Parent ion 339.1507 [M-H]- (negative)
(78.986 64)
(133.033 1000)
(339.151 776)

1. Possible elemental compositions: C12H23ClF2N6O (-3.0 ppm), C15H24N4O3S (+3.1 ppm), C19H26ClFO2 (-7.5 ppm); 44 CHNOPSFCl formulas within 10 ppm
2. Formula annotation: C15H24N4O3S
3. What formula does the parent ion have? C15H23N4O3S-
4. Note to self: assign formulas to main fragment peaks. 133.033 C5H9O2S-; 78.986 CH3O2S-
5. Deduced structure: Cn1nccc1N1CCCC(NC(=O)C2(S(C)(=O)=O)CCC2)C1
6. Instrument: Bruker timsTOF Pro 2
7. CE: 20 eV
8. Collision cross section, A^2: 181.2
